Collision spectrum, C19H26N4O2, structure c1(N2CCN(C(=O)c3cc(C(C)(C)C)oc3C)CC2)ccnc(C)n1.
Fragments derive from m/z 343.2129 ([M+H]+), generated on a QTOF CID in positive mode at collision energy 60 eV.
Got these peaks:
95.0602 [21]
109.0759 [21]
122.0723 [56]
123.0791 [36]
136.0873 [49]
149.0597 [39]
165.0913 [100]
176.1077 [21]
204.1030 [32]
218.1177 [24]
234.1489 [32]
CCS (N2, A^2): 196.2
